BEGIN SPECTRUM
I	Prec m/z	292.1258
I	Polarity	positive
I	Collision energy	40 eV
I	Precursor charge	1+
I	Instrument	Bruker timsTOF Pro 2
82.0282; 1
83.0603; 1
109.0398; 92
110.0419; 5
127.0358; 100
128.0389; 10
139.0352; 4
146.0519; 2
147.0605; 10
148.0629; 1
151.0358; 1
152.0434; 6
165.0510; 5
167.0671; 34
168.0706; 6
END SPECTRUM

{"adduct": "[M+H]+", "formula": "C15H15F2N3O", "fragments": "167.0671 C10H9F2+; 152.0434 C9H6F2+; 147.0605 C10H8F+; 127.0358 C7H5F2+; 109.0398 C5H5N2O+", "smiles": "Cn1cc(C(=O)NC(c2cc(F)ccc2F)C2CC2)cn1"}
